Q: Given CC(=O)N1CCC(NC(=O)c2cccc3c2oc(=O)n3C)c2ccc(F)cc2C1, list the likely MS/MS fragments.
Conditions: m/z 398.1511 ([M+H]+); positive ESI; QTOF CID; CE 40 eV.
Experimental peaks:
strong (>30%): 135.061 164.088 206.099
medium (5-30%): 162.073 176.035
weak (<5%): 147.062 193.062
Ion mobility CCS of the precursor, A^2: 186.0
